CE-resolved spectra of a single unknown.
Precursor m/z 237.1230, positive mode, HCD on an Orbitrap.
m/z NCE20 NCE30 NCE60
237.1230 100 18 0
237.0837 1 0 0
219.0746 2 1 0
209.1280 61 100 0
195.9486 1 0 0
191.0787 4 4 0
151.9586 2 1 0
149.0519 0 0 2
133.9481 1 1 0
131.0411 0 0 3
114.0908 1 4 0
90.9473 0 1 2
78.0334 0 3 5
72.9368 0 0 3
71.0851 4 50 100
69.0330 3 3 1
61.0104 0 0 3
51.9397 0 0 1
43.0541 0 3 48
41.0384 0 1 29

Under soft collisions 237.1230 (C12H17N2O3+) leads; under hard collisions 71.0851 (C5H11+) leads.
ADDUCT	[M+H]+
FRAGMENTS	209.1280 C11H17N2O2+, 71.0851 C5H11+, 43.0541 C3H7+, 41.0384 C3H5+
FORMULA	C12H16N2O3
SMILES	c1cc(C(=O)O)ncc1C(=O)NCC(C)(C)C
